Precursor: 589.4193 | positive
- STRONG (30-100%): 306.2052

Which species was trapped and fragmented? [2M+Na]+. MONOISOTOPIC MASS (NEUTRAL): 283.2147. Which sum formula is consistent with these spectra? C16H29NO3. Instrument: Bruker timsTOF Pro 2. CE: 40 eV. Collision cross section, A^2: 248.4.
